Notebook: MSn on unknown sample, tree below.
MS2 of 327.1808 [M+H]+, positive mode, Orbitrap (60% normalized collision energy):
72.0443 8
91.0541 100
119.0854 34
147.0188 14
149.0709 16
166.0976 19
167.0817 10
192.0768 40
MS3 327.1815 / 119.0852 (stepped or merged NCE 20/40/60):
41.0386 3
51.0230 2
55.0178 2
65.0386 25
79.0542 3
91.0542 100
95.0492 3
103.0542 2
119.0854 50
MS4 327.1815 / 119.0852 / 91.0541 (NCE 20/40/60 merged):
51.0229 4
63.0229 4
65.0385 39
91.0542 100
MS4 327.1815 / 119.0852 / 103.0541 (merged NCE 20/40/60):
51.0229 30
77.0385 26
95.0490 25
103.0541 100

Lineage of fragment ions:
C18H23N4O2+, minus C9H12N4O2 gives C9H11+, minus C2H4 gives C7H7+
C18H23N4O2+, minus C9H12N4O2 gives C9H11+, minus CH4 gives C8H7+
{"formula": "C18H22N4O2", "smiles": "N(C(=O)NC(C)(C)c1ccccc1)c1cc(C(=O)N(C)C)ccn1"}
